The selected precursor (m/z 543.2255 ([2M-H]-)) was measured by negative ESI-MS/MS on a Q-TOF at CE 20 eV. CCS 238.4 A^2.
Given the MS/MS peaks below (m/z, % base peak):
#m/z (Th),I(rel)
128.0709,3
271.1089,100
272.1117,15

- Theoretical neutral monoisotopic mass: 272.1161
- Which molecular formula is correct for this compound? C15H16N2O3
- Main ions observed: 271.1089 C15H15N2O3-; 128.0709 C6H10NO2-
- What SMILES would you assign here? O=C(O)C1CCCN(C(=O)c2c[nH]c3ccccc23)C1
- So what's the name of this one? 1-(1H-indole-3-carbonyl)piperidine-3-carboxylic acid
